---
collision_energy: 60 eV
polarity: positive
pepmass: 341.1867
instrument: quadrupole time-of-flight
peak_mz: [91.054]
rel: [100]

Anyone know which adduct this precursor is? [M+H]+
Formula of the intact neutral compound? C20H24N2O3
Annotate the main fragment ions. 91.054 C7H7+
Characteristic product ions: 91.054 = benzyl/tropylium
SMILES: CCOC1CCCN(C(=O)c2ccc(OCc3ccccc3)nc2)C1
